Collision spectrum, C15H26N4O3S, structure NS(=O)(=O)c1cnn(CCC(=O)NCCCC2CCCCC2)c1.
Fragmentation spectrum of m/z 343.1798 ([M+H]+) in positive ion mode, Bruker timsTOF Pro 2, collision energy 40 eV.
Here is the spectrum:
intense [above 30% of base peak]: m/z 196.171 [C12H22NO+]
moderate [5-30%]: m/z 83.086 [C6H11+]; 81.071 [C6H9+]; 140.145 [C9H18N+]; 72.045 [C3H6NO+]; 114.997 [C3H3N2OS+]
faint [below 5%]: m/z 121.041 [C6H5N2O+]; 202.029; 194.155 [C12H20NO+]; 123.118 [C9H15+]; 187.018; 142.160 [C9H20N+]
